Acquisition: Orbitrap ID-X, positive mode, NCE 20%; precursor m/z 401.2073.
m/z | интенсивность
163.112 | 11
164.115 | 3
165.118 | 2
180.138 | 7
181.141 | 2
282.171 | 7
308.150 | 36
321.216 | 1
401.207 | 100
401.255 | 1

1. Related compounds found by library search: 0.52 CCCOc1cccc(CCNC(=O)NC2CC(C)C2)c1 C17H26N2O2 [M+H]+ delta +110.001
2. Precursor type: [M+H]+
3. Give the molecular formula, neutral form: C23H24N6O
4. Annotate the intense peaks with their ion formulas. 308.150 C17H18N5O+, 282.171 C16H20N5+
5. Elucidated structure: O=C(Nc1ccccc1)N1CCC(Nc2nc(-c3cccnc3)nc3c2CCC3)C1
